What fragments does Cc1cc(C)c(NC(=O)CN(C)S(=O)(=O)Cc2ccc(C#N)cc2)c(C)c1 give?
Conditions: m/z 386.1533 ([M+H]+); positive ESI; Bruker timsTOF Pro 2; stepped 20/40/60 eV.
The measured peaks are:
Faint, ≤ 5 %: 134.0968 [C9H12N+] 386.1533 [C20H24N3O3S+] 148.1126 [C10H14N+]. Moderate, 5–30 %: 89.0390 [C7H5+] 322.1924 205.1340 [C12H17N2O+] 253.1010 251.1549. Intense, > 30 %: 116.0499 [C8H6N+] 159.0923 [C10H11N2+].
